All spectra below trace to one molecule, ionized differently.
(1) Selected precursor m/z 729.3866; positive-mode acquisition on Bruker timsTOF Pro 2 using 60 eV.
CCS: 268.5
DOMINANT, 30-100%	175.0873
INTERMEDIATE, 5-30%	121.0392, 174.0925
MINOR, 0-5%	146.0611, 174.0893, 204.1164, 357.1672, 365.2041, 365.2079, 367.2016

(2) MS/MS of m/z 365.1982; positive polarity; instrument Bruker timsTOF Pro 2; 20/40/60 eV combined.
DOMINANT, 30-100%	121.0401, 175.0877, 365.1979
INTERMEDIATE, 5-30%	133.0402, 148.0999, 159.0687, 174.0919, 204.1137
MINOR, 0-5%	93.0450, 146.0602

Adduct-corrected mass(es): 364.1897 from 729.3866 as [2M+H]+; 364.1909 from 365.1982 as [M+H]+.
What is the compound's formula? C21H24N4O2
Peak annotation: from the [M+H]+ precursor, 204.1137 C11H14N3O+; 175.0877 C10H11N2O+; 174.0919 C11H12NO+; 148.0999 C9H12N2+; 121.0401 C6H5N2O+
Predicted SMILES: c1nc(NCC2CC2)ccc1C(=O)NCCc1c[nH]c2cccc(OC)c12
